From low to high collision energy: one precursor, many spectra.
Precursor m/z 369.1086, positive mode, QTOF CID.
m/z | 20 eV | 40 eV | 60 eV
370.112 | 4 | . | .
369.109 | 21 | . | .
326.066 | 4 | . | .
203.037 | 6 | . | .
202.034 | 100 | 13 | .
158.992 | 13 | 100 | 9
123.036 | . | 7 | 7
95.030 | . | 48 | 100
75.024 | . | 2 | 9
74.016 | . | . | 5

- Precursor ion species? [M+H]+
- Assign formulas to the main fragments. 158.992 C6H4FO2S+, 95.030 C6H4F+
- So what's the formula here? C17H18F2N2O3S
- Propose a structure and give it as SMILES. CCN(C(=O)CN(C)S(=O)(=O)c1ccc(F)cc1)c1ccc(F)cc1
- Compound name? N-ethyl-N-(4-fluorophenyl)-2-(N-methyl-4-fluorobenzenesulfonamido)acetamide
